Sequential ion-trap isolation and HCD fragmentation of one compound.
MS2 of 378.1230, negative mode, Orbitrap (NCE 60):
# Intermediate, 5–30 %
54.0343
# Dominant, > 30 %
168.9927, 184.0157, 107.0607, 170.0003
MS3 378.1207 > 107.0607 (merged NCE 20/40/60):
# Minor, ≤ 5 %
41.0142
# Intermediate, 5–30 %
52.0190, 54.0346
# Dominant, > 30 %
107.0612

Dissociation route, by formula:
C18H21ClN3O4- -(C12H14ClNO4)-> C6H7N2-
{"adduct": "[M-H]-", "formula": "C18H22ClN3O4", "smiles": "COc1cc(CNC(=O)c2n[nH]c3c2CC(C)OC3C)cc(Cl)c1OC"}
